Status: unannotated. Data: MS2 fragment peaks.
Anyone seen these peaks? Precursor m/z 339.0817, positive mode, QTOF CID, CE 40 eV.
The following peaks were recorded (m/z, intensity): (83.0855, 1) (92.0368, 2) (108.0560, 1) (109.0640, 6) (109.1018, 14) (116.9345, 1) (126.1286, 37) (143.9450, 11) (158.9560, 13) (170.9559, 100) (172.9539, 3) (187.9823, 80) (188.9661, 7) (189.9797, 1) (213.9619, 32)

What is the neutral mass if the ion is [M+H]+? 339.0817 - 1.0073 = 338.0744 Da.
Allowing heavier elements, C14H19BrN4O fits at +0.6 ppm (RDBE 7).
Given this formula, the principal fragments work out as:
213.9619 C6H5BrN3O+, loss of C8H15N
187.9823 C5H7BrN3+, loss of C9H13NO
170.9559 C5H4BrN2+, loss of C9H16N2O
158.9560 C4H4BrN2+, loss of C10H16N2O
126.1286 C8H16N+, loss of C6H4BrN3O
109.1018 C8H13+, loss of C6H7BrN4O
109.0640 C7H9O+, loss of C7H11BrN4
Substructure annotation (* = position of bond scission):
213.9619 *C(=O)NCc1ncc(Br)cn1
187.9823 *NCc1ncc(Br)cn1
170.9559 *Cc1ncc(Br)cn1
158.9560 *c1ncc(Br)cn1
It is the C14H19BrN4O compound drawn as O=C(NCc1ncc(Br)cn1)NC1CC12CCCCC2.
